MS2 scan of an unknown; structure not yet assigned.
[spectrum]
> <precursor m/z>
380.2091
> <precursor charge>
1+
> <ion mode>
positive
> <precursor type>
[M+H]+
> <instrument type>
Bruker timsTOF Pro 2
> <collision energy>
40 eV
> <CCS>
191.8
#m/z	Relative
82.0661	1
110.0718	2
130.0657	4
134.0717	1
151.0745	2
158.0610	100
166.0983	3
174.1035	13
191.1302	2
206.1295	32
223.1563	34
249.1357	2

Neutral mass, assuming [M+H]+: 380.2091 - 1.0073 = 379.2018 Da.
Mass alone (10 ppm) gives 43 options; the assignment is C21H25N5O2, error +2.6 ppm, RDBE 12.
Top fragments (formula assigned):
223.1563 C11H19N4O+, loss of C10H7NO
206.1295 C11H16N3O+, loss of C10H10N2O
174.1035 C10H12N3+, loss of C11H14N2O2
158.0610 C10H8NO+, loss of C11H18N4O
130.0657 C9H8N+, loss of C12H18N4O2; indolylmethyl (quinolinium)
The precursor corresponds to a C21H25N5O2 species with structure COC1CC(CNC(=O)c2c(C)[nH]c3ccccc23)N(c2cc(C)ncn2)C1.
